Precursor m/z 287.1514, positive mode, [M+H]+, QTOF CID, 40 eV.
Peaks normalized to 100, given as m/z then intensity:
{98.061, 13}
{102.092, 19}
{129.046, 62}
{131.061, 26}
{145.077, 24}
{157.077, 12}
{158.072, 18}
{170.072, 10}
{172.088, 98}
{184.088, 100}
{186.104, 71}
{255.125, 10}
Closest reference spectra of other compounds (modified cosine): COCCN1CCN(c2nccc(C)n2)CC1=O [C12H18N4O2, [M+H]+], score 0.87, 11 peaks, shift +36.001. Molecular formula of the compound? C15H18N4O2. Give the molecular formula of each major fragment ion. 186.104 C11H12N3+, 184.088 C11H10N3+, 172.088 C10H10N3+, 158.072 C9H8N3+, 131.061 C8H7N2+, 129.046 C8H5N2+, 102.092 C5H12NO+, 98.061 C5H8NO+. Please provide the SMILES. COCCN1CCN(c2cnc3ccccc3n2)CC1=O. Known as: 1-(2-methoxyethyl)-4-(quinoxalin-2-yl)piperazin-2-one.
